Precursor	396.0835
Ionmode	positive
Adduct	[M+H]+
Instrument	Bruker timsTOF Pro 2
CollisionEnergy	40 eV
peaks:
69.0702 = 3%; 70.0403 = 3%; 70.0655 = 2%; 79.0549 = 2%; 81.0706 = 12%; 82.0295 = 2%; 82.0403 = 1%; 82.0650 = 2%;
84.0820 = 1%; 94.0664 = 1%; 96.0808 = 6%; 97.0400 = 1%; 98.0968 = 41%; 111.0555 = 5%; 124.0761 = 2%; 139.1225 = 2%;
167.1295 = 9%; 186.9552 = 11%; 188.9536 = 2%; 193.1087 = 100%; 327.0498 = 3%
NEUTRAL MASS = 395.0757
PRECURSOR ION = C16H20BrFN5O+
FRAGMENTS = 193.1087 C9H13N4O+; 98.0968 C6H12N+; 81.0706 C6H9+
FORMULA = C16H19BrFN5O
RDBE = 9
GROUPS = urea; benzene ring; piperidine; aryl fluoride; aryl bromide
SMILES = O=C(NCc1cc(F)ccc1Br)N1CCCC(Cn2ccnn2)C1
